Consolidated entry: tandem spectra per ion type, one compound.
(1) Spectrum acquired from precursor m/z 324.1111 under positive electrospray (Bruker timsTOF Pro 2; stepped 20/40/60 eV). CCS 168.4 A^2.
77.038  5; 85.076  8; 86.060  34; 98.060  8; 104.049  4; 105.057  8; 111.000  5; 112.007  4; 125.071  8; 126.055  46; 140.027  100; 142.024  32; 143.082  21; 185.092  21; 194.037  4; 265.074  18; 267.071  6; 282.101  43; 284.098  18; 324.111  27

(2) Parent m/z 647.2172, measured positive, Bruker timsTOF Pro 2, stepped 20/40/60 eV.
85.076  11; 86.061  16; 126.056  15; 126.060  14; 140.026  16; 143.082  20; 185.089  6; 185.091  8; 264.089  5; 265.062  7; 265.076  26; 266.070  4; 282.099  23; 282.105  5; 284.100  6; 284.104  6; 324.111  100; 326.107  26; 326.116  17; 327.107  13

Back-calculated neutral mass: 323.1038 from 324.1111 as [M+H]+; 323.1050 from 647.2172 as [2M+H]+.
- Formula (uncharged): C15H18ClN3O3
- Exercise: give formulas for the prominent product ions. from the [2M+H]+ precursor, 324.111 C15H19ClN3O3+; 143.082 C6H11N2O2+; 140.026 C7H7ClN+; 126.056 C6H8NO2+; 86.061 C4H8NO+
- Candidate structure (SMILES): CC(=O)NCCNC(=O)C1CC(=O)N(c2cccc(Cl)c2)C1
